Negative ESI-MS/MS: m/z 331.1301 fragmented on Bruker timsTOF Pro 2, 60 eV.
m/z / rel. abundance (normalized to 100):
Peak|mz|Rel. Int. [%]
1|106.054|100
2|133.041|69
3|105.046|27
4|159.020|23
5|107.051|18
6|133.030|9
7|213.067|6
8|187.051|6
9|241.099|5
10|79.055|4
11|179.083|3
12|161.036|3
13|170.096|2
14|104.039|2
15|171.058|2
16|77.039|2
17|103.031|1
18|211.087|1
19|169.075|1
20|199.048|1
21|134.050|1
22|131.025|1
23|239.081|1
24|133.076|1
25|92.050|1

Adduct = [M-H]-
Fragments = 133.041 C7H5N2O-, 106.054 C6H6N2-, 105.046 C6H5N2-
Formula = C17H20N2O5
Smiles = CCOC(=O)Nc1ccc(NC(=O)C2CC=CCC2C(=O)O)cc1
